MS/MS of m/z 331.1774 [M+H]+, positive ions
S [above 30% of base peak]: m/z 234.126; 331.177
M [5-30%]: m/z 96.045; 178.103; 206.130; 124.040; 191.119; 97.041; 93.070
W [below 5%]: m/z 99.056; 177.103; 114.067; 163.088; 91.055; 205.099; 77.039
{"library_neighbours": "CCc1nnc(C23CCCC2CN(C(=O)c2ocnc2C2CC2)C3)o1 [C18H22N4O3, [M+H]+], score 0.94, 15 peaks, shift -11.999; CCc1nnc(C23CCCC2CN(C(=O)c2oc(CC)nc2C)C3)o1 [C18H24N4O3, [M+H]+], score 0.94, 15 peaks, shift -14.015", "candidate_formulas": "C9H24ClFN8O2 (+2.0 ppm), C17H22N4O3 (+2.8 ppm), C12H28F2N4S2 (-6.7 ppm); 37 CHNOPSFCl formulas within 10 ppm", "formula": "C17H22N4O3", "smiles": "N1(C(=O)c2oc(C)nc2C)CC2CCCC2(c2nnc(CC)o2)C1", "instrument": "Bruker timsTOF Pro 2", "collision_energy": "stepped 20/40/60 eV", "ccs": "178.9"}
